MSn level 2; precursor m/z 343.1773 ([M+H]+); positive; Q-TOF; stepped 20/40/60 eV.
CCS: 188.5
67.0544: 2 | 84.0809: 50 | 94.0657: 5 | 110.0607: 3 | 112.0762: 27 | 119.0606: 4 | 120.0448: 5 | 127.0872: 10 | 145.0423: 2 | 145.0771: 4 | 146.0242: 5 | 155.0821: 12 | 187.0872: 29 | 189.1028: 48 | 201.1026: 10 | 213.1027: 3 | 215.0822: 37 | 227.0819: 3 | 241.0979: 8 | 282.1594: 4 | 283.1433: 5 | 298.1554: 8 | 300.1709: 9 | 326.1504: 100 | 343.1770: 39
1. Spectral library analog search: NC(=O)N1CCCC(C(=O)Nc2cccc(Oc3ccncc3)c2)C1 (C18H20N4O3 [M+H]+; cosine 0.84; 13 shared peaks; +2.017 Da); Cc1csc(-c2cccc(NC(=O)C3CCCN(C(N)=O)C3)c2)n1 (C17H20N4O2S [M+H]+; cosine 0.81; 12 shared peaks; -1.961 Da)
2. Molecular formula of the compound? C18H22N4O3
3. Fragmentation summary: 326.1504 C18H20N3O3+; 215.0822 C12H11N2O2+; 189.1028 C11H13N2O+; 187.0872 C11H11N2O+; 84.0809 C5H10N+
4. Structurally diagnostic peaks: 84.0809 = tetrahydropyridinium (piperidine type)
5. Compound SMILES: Cc1nc(-c2ccc(NC(=O)C3CCCN(C(N)=O)C3)cc2)oc1C
